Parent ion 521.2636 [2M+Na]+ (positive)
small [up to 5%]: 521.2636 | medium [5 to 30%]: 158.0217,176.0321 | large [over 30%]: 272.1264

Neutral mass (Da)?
249.1365
Proposed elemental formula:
C14H19NO3
Major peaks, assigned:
272.1264 C14H19NNaO3+, 176.0321 C7H7NNaO3+, 158.0217 C7H5NNaO2+
Substructure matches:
ester, pyridine
Can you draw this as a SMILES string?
Cc1ccc(C(=O)OCC2CCCCC2)c(=O)[nH]1
MS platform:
Bruker timsTOF Pro 2
Energy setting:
20/40/60 eV combined
Collision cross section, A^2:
241.9
